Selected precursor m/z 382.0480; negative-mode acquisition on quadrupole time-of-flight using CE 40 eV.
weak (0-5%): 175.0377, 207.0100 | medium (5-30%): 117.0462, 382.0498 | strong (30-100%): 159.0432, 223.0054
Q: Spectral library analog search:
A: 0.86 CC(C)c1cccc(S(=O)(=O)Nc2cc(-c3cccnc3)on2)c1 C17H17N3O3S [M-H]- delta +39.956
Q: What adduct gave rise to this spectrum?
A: [M-H]-
Q: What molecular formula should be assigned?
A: C16H12F3N3O3S
Q: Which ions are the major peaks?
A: 223.0054 C8H6F3O2S-; 159.0432 C8H6F3-; 117.0462 C7H5N2-
Q: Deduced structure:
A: c1cc(C)c(C(F)(F)F)cc1S(=O)(=O)Nc1cc(-c2cccnc2)on1
